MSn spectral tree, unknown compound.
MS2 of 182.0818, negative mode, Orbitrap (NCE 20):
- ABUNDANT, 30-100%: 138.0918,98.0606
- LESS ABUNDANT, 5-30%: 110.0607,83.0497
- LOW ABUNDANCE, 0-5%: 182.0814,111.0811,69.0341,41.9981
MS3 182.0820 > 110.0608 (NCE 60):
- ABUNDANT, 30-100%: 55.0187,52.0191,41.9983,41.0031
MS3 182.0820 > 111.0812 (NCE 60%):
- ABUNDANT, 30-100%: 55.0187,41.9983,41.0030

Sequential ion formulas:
C9H12NO3- -(C3H4O2)-> C6H8NO-
Fragmented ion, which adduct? [M-H]-. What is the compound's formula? C9H13NO3. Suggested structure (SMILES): O=C(O)C1(C(=O)NC2CC2)CCC1.
